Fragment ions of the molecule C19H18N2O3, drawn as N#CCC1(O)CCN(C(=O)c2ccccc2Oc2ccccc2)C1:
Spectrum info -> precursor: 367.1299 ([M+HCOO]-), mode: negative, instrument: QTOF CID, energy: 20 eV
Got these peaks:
<mz>280.098 160.077 93.034 186.055 324.050</mz>
<intensity>100 13 11 6 5</intensity>
<annotation>"C17H14NO3-" "C10H10NO-" "C6H5O-" "C11H8NO2-" ""</annotation>
